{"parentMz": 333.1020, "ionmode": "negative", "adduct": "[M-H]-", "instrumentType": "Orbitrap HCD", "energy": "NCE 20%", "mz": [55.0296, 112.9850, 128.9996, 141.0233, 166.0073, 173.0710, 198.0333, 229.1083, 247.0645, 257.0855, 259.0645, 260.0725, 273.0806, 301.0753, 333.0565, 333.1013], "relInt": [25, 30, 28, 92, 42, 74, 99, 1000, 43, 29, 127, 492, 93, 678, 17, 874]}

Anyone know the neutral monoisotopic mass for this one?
334.1100
Molecular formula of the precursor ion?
C15H17N4O3S-
Assign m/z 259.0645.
C12H11N4OS-
Can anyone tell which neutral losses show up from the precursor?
CH4O (methanol) to 301.0753; C3H6O2 (C3H6O2 (methyl acetate or propionic acid)) to 259.0645
Which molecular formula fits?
C15H18N4O3S
Total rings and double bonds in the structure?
9
SMILES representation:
COC(=O)CSc1nnc(CNC(=O)c2cccc(C)c2)n1C
